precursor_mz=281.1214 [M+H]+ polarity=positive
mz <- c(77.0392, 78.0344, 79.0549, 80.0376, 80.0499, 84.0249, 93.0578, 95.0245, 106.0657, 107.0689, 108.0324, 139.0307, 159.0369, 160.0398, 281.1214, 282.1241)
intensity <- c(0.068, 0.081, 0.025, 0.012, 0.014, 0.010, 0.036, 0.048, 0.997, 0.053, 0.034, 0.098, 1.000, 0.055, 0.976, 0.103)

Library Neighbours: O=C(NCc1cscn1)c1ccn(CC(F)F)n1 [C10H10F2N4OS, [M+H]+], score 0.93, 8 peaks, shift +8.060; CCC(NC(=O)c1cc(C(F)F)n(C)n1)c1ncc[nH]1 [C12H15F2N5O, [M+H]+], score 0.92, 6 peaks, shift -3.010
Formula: C13H14F2N4O
Rdbe: 8
Smiles: O=C(NCCc1cccnc1)c1ccn(CC(F)F)n1
Instrument: Bruker timsTOF Pro 2
Collision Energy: stepped 20/40/60 eV
Ccs: 161.0
